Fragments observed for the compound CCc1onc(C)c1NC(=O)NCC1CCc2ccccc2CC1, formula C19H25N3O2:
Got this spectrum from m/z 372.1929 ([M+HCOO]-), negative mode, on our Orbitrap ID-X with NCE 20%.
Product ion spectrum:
44.998 (100), 72.045 (6), 84.045 (12), 125.072 (8), 256.122 (2), 285.161 (73), 297.148 (4), 317.151 (6), 326.187 (75)
